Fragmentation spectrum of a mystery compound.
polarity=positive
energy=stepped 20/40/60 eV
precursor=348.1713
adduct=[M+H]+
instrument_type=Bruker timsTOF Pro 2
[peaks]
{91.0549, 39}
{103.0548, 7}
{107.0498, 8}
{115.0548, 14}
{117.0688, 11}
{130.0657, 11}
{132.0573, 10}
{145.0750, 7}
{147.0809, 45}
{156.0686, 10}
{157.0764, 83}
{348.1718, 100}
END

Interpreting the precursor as [M+H]+ gives M = 348.1713 - 1.0073, i.e. 347.1640 Da.
Considering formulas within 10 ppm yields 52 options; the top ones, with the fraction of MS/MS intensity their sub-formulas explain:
C18H22FN3O3 -1.4 ppm, 92%
C21H21N3O2 +1.9 ppm, 92%
C11H19F2N9O2 +3.0 ppm, 92%
Rather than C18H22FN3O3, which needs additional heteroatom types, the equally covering C21H21N3O2 is selected (+1.9 ppm, RDBE 13).
Assigned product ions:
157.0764 C10H9N2+, loss of C11H13NO2
147.0809 C10H11O+, loss of C11H11N3O
117.0688 C9H9+, loss of C12H13N3O2
115.0548 C9H7+, loss of C12H15N3O2
91.0549 C7H7+, loss of C14H15N3O2
So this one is 1-(3-methoxyphenyl)-N-[(1-phenyl-1H-imidazol-2-yl)methyl]cyclopropane-1-carboxamide, C21H21N3O2, with SMILES COc1cccc(C2(C(=O)NCc3nccn3-c3ccccc3)CC2)c1.
